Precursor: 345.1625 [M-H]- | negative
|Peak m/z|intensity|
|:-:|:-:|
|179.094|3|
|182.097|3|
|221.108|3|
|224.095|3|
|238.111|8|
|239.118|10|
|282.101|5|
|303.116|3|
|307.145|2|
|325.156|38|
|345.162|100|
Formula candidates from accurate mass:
C19H23FN2O3 (+1.5 ppm), C14H27ClN6S (-2.5 ppm), C13H28ClFN2O5 (+7.8 ppm); 55 CHNOPSFCl formulas within 10 ppm
Which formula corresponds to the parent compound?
C19H23FN2O3
Main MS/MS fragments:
325.156 C19H21N2O3-; 282.101 C16H14N2O3-; 239.118 C15H15N2O-; 238.111 C15H14N2O-; 224.095 C14H12N2O-
Suggested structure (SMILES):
Cc1[nH]c(C(=O)N(C)Cc2ccccc2F)c(C)c1C(=O)OC(C)C
Instrument:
Bruker timsTOF Pro 2
Collision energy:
20/40/60 eV combined
Collision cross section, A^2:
187.9
